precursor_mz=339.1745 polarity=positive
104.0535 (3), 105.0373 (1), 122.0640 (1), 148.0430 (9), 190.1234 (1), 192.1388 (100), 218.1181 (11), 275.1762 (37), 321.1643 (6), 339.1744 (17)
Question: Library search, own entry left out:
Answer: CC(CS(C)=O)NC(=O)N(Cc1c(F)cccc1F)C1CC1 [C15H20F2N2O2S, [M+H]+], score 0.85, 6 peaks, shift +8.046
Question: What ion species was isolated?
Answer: [M+H]+
Question: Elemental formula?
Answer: C17H26N2O3S
Question: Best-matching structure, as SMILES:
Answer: CCc1ccc(C2CN(C(=O)NC(C)CS(C)=O)CCO2)cc1
Question: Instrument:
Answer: Bruker timsTOF Pro 2
Question: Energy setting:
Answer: 20 eV
Question: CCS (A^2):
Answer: 184.2
